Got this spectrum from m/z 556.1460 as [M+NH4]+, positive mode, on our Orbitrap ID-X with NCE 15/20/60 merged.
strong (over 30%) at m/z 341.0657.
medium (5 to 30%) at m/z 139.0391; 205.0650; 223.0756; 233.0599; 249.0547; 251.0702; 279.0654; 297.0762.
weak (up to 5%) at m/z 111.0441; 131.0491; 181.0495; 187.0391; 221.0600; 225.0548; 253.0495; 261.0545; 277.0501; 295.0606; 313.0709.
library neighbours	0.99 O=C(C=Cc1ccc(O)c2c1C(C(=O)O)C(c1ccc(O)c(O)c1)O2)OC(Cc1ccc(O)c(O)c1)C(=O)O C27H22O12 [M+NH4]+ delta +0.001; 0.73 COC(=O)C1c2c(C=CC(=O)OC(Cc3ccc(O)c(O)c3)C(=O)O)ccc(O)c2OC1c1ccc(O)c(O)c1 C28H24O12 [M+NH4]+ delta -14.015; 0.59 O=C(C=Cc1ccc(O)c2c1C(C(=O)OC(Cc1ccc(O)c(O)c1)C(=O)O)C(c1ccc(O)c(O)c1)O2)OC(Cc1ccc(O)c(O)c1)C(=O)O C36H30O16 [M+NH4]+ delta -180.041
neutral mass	538.1111
candidate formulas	C27H22O12 (+1.9 ppm), C14H28F5N4O6PS2 (+2.5 ppm), C18H24F6N4O4S2 (-4.0 ppm), C24H26O12S (-4.3 ppm); 357 CHNOPSFCl formulas within 5 ppm
formula	C27H22O12
class	Phenylpropanoids and polyketides / 2-arylbenzofuran flavonoids
smiles	O=C(O)C=Cc1ccc(O)c2c1C(C(=O)OC(Cc1ccc(O)c(O)c1)C(=O)O)C(c1ccc(O)c(O)c1)O2
